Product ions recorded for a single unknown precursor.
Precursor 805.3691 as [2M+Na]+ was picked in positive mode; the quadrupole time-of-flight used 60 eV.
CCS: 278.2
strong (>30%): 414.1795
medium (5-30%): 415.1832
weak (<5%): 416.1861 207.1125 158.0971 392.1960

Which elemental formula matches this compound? C23H25N3O3. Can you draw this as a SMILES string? CCc1cccc2c(CC(=O)NC3CCN(c4ccccc4OC)C3=O)c[nH]c12.
